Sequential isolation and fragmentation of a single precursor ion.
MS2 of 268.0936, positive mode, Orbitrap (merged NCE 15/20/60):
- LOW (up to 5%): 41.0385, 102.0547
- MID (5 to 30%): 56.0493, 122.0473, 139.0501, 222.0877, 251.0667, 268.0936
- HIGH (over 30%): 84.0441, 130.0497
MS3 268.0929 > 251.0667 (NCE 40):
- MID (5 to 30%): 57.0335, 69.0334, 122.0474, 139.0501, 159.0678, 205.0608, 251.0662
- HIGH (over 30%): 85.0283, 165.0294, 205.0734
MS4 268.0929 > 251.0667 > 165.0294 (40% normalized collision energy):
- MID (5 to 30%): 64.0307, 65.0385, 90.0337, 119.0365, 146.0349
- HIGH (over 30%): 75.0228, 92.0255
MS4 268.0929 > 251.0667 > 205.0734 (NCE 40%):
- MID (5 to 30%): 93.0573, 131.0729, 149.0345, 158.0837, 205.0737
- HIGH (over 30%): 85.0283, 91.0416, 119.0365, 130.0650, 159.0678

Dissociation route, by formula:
C11H14N3O5+ -(H3N)-> C11H11N2O5+ -(C4H6O2)-> C7H5N2O3+
C11H14N3O5+ -(H3N)-> C11H11N2O5+ -(NO2)-> C11H11NO3+
ADDUCT	[M+H]+
FORMULA	C11H13N3O5
SMILES	NC(CCC(=O)Nc1ccc([N+](=O)[O-])cc1)C(=O)O
